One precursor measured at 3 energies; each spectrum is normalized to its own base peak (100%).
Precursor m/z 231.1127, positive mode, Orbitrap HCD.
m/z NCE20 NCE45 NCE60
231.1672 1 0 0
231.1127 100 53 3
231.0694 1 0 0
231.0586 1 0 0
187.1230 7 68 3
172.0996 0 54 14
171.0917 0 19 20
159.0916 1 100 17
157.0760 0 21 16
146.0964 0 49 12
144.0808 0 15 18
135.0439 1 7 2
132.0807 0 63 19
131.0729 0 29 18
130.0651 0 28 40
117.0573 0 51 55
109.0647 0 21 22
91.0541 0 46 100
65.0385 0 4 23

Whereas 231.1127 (C13H15N2O2+) is the most intense fragment under gentle conditions, 91.0541 (C7H7+) prevails under harsh ones.
Adduct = [M+H]+
Formula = C13H14N2O2
Smiles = C(=O)(O)c1cnn(-c2cccc(C)c2)c1CC
